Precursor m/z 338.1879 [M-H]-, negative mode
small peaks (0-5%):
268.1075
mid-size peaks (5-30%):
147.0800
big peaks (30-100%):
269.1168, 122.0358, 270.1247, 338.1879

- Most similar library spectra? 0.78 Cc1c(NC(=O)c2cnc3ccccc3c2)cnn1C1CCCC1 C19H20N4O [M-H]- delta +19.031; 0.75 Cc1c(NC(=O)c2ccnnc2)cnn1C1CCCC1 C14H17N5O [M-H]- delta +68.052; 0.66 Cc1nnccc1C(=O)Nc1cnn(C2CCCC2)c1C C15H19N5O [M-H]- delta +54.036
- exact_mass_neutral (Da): 339.1947
- Molecular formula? C20H25N3O2
- Translate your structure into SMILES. C1CCCC1n1ncc(NC(=O)c2cccc(C3CCOC3)c2)c1C
- Instrument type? Bruker timsTOF Pro 2
- Energy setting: 40 eV
- Collision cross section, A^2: 198.4
